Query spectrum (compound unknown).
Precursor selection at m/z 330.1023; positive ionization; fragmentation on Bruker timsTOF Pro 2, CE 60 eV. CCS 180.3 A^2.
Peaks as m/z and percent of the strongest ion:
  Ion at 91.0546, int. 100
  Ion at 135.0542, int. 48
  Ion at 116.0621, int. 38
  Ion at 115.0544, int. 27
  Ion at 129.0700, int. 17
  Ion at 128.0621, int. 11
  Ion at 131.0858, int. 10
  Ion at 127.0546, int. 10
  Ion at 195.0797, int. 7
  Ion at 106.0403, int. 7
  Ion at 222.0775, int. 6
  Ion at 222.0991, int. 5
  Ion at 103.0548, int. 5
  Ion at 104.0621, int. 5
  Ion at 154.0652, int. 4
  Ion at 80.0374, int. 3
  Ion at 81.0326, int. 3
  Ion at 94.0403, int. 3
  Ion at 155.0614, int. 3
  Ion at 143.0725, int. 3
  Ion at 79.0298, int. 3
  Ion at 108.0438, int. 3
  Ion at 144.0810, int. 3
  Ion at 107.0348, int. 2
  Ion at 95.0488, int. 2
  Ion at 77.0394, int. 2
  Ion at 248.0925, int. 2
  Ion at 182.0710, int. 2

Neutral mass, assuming [M+H]+: 330.1023 - 1.0073 = 329.0950 Da.
Q: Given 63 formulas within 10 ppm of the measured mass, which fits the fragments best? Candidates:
C13H9F2N9 +0.4 ppm, 91%
C15H15N5O2S +1.1 ppm, 91%
C12H16FN5O3S -2.3 ppm, 92%
C10H10F3N9O -3.1 ppm, 92%
Product-ion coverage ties C15H15N5O2S with C10H10F3N9O; formula assigned as C15H15N5O2S (+1.1 ppm, RDBE 11).
Going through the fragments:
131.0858 C10H11+, loss of C5H5N5O2S
129.0700 C10H9+, loss of C5H7N5O2S
116.0621 C9H8+, loss of C6H8N5O2S
115.0544 C9H7+, loss of C6H9N5O2S
91.0546 C7H7+, loss of C8H9N5O2S; benzyl/tropylium
On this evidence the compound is N-{[1,2,4]triazolo[1,5-a]pyrazin-2-yl}-5,6,7,8-tetrahydronaphthalene-2-sulfonamide (C15H15N5O2S), SMILES O=S(=O)(Nc1nc2cnccn2n1)c1ccc2c(c1)CCCC2.
